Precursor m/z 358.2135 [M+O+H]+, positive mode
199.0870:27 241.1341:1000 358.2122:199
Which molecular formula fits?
C20H27N3O2
Top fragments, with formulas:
241.1341 C15H17N2O+
SMILES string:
C(CN1CCCOCC1)NC(=O)c1cc2ccccc2n1CC1CC1
Identify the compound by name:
1-(cyclopropylmethyl)-N-[2-(1,4-oxazepan-4-yl)ethyl]-1H-indole-2-carboxamide
Which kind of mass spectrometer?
Bruker timsTOF Pro 2
Which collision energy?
20 eV
Collision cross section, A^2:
189.7
